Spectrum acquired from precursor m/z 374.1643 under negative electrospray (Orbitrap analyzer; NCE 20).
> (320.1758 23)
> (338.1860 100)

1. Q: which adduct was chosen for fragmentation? [M+Cl]-
2. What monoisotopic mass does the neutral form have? 339.1947
3. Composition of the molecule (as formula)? C20H25N3O2
